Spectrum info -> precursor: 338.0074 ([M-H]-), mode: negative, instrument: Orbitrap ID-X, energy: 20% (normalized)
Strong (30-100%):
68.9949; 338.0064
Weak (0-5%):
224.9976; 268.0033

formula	C13H7F6NOS
fragments	68.9949 CF3-
smiles	O=C(Nc1ccc(-c2ccccc2C(F)(F)F)s1)C(F)(F)F
